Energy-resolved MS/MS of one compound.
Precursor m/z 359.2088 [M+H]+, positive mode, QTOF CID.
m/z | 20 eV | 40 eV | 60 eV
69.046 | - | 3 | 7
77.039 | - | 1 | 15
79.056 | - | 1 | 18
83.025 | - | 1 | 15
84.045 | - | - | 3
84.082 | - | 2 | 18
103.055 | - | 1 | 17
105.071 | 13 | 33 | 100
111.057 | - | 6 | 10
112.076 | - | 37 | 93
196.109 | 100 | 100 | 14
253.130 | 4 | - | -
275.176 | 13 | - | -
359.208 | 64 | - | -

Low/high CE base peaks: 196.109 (C9H14N3O2+) / 105.071 (C8H9+).
Question: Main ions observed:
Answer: 275.176 C16H23N2O2+, 196.109 C9H14N3O2+, 112.076 C6H10NO+, 111.057 C5H7N2O+, 105.071 C8H9+, 103.055 C8H7+, 84.082 C5H10N+, 83.025 C3H3N2O+
Question: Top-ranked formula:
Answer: C19H26N4O3
Question: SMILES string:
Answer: Cc1noc(C2CN(CC(=O)N(C)Cc3ccccc3C)CC(C)O2)n1
